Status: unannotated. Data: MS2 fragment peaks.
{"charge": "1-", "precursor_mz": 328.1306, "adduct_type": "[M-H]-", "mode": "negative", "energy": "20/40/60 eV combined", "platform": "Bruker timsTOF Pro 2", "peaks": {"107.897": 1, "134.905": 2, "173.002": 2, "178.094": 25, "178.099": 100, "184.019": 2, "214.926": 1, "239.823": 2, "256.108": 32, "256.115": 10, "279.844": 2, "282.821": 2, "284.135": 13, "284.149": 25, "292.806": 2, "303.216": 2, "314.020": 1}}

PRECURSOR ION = C17H18N3O4-
FRAGMENTS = 284.135 C16H18N3O2-; 256.108 C14H14N3O2-
NEUTRAL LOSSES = CO2 (carbon dioxide) to 284.135
FORMULA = C17H19N3O4
GROUPS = carboxylic acid; amide; benzene ring; pyrazole
SMILES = n1c(CC)cc(C(=O)N2CCOc3ccccc3C2C(=O)O)n1C
